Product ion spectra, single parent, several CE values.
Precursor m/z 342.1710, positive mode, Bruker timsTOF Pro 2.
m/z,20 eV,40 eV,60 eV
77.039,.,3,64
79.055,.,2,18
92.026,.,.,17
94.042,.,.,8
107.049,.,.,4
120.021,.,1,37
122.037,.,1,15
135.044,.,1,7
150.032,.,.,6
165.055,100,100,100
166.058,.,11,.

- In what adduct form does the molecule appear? [M+H]+
- Which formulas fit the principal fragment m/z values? 165.055 C9H9O3+; 122.037 C7H6O2+; 120.021 C7H4O2+; 92.026 C6H4O+; 79.055 C6H7+; 77.039 C6H5+
- Candidate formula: C20H23NO4
- Output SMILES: COc1cc(CNCC2CCOC2c2ccccc2)cc2c1OCO2
